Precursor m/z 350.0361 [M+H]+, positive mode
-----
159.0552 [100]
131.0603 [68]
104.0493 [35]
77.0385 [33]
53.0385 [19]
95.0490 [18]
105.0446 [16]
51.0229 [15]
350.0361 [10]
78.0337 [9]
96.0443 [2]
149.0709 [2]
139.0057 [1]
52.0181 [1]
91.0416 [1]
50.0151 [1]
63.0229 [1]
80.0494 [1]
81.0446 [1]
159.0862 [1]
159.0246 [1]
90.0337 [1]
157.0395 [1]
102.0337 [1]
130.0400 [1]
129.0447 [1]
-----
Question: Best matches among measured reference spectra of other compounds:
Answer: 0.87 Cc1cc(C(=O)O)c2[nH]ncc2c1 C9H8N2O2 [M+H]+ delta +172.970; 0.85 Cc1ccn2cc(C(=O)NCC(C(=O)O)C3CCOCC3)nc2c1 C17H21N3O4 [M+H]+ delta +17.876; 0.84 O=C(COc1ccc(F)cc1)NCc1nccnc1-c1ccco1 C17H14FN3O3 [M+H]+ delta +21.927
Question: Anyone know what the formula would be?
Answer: C15H12ClN3O3S
Question: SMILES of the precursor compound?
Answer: O=S(=O)(NCc1nccnc1-c1ccco1)c1ccccc1Cl
Question: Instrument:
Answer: Orbitrap ID-X, MSn scans merged into one pseudo-MS2
Question: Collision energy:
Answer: merged NCE 20/30/40/60
